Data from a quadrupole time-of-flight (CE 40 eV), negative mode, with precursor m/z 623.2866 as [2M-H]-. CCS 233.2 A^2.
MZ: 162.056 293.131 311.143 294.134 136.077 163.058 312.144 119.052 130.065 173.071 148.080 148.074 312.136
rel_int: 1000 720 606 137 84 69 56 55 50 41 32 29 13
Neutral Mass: 312.1474
Formula: C18H20N2O3
Precursor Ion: C36H39N4O6-
Fragments: 293.131 C18H17N2O2-, 173.071 C10H9N2O-, 162.056 C9H8NO2-, 136.077 C8H10NO-, 130.065 C9H8N-, 119.052 C8H7O-
Smiles: O=C(NCCc1cccc(O)c1)NC1c2ccccc2CC1O
